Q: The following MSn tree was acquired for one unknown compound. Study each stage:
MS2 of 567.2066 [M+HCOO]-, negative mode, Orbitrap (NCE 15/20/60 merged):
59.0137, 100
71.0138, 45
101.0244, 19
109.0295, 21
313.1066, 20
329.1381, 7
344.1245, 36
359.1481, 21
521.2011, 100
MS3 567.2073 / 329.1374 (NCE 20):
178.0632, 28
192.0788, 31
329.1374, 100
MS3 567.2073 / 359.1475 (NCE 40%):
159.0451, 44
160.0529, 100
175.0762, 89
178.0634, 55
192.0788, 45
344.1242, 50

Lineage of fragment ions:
C27H35O13-, minus C8H14O8 gives C19H21O5-
C27H35O13-, minus C7H12O7 gives C20H23O6-
Q: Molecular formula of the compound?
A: C26H34O11
Q: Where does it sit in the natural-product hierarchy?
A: Shikimates and Phenylpropanoids / Lignans / Arylnaphthalene and aryltetralin lignans
Q: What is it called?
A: Isolariciresinol 9'-O-glucoside
Q: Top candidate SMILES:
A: COc1cc(C2c3cc(O)c(OC)cc3CC(CO)C2COC2OC(CO)C(O)C(O)C2O)ccc1O
Q: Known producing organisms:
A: Sedum sarmentosum, Eucalyptus globulus, Myrsine seguinii, Myrsine africana
